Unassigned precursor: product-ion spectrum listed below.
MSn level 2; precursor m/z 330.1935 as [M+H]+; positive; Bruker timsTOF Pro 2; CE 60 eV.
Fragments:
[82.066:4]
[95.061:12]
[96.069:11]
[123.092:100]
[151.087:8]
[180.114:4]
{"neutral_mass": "329.1852", "formula": "C17H23N5O2", "smiles": "Cc1nn(C)c(C)c1CC(=O)Nc1ccc(N2CCOCC2)cn1"}
